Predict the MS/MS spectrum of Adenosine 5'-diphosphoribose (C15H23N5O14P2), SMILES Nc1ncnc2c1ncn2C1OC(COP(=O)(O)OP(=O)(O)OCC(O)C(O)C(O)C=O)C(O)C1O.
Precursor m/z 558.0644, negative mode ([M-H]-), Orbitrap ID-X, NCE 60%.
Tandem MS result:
78.9587 999
96.9693 271
134.0471 131
150.9801 32
158.9253 198
